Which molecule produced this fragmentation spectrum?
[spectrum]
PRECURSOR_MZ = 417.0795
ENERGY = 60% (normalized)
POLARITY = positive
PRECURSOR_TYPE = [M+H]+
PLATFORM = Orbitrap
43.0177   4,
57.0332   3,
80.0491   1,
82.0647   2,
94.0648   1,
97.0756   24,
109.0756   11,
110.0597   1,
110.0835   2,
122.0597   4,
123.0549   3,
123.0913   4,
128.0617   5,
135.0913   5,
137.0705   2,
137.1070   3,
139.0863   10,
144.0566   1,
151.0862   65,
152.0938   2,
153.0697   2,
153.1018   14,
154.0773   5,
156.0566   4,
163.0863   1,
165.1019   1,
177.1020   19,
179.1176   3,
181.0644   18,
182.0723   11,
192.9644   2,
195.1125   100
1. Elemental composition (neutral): C20H21BrN2O3
2. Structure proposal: CC(=O)c1c(C)nn(CC(O)COc2ccc3cc(Br)ccc3c2)c1C
